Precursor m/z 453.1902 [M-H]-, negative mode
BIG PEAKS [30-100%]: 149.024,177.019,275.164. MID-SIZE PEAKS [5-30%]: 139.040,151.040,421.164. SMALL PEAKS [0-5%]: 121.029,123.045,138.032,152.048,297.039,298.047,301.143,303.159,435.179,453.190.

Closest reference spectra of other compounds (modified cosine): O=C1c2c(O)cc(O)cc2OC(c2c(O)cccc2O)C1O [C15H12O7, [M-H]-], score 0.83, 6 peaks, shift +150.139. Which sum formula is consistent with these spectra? C26H30O7. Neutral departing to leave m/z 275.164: C9H6O4. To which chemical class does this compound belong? Phenylpropanoids and polyketides > Flavonoids > Flavans. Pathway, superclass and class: Shikimates and Phenylpropanoids / Flavonoids / Dihydroflavonols. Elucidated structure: C=C(C)C(CC=C(C)C)Cc1c(O)cc(OC)c2c1OC(c1ccc(O)cc1O)C(O)C2=O. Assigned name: Kushenol I. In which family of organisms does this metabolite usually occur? Fabaceae. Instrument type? Orbitrap ID-X. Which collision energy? NCE 30.
